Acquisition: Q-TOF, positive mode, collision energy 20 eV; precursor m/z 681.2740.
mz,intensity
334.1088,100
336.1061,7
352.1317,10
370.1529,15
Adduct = [2M+Na]+
Neutral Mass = 329.1427
Formula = C19H20FNO3
